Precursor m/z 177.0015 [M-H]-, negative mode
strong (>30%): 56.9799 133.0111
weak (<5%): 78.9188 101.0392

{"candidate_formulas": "C9H6O2S (-0.4 ppm), C4H7ClN4S (+4.4 ppm)", "formula": "C9H6O2S", "fragments": "133.0111 C8H5S-", "smiles": "O=C(O)c1cc2ccccc2s1", "instrument": "Orbitrap ID-X", "collision_energy": "NCE 60"}
